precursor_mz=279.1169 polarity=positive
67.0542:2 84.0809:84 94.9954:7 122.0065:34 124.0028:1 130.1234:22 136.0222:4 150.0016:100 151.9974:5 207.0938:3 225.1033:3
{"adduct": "[M+H]+", "formula": "C14H18N2O2S", "diagnostic_ions": "84.0809 = tetrahydropyridinium (piperidine type)", "smiles": "CCOC1CCN(C(=O)c2cc3sccc3[nH]2)CC1", "instrument": "Bruker timsTOF Pro 2", "collision_energy": "40 eV", "ccs": "165.8"}
